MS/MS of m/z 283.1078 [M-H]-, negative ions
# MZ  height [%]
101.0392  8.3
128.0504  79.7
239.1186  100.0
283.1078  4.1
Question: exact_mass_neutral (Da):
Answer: 284.1161
Question: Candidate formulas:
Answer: C9H13FN8O2 (+1.9 ppm), C16H19ClF2 (+2.6 ppm), C16H16N2O3 (-3.6 ppm), C10H21ClN2O5 (+4.1 ppm), C10H22Cl2N4O (-7.0 ppm); 31 CHNOPSFCl formulas within 10 ppm
Question: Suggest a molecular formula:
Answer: C16H16N2O3
Question: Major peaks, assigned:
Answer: 239.1186 C15H15N2O-, 128.0504 C9H6N-
Question: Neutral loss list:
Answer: CO2 (carbon dioxide) to 239.1186
Question: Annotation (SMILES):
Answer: c1(C(=O)N2CCCC2CC(=O)O)cncc2ccccc12
Question: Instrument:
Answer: Bruker timsTOF Pro 2
Question: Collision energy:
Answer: stepped 20/40/60 eV
Question: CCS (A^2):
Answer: 177.7
